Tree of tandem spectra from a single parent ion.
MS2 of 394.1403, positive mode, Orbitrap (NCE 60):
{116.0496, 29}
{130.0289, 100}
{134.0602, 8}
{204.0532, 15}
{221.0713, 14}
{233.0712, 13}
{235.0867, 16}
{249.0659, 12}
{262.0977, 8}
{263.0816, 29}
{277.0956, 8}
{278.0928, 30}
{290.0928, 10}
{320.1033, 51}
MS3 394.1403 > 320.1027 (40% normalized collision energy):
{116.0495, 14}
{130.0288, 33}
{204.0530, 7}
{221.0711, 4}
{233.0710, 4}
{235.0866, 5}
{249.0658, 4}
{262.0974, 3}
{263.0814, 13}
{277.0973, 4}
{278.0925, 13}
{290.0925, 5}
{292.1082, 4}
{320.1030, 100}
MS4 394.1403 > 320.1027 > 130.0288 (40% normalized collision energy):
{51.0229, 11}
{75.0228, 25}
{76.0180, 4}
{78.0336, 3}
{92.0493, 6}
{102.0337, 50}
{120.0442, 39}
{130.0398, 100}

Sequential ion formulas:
C21H20N3O5+ -(C3H6O2)-> C18H14N3O3+ -(C10H10N2O2)-> C8H4NO+
1. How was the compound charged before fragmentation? [M+H]+
2. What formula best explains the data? C21H19N3O5
3. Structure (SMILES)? O=c1c2ccccc2c(-c2ccc3c(c2)N(C)C(=O)CO3)nn1CC(=O)OCC
4. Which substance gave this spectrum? ethyl (4-(4-methyl-3-oxo-3,4-dihydro-2H-1,4-benzoxazin-6-yl)-1-oxo-2(1H)-phthalazinyl)acetate
